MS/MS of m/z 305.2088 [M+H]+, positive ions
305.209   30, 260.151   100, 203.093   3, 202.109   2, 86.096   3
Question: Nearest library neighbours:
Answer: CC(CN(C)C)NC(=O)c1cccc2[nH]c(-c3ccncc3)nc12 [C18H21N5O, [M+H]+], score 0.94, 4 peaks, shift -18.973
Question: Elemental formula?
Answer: C15H24N6O
Question: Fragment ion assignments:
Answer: 260.151 C13H18N5O+, 86.096 C5H12N+
Question: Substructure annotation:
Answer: amide, tertiary amine, imidazole, pyrazole
Question: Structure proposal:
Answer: Cc1nn(C)c(-n2ccnc2C)c1C(=O)NC(C)CN(C)C
Question: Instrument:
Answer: Orbitrap ID-X
Question: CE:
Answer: NCE 20
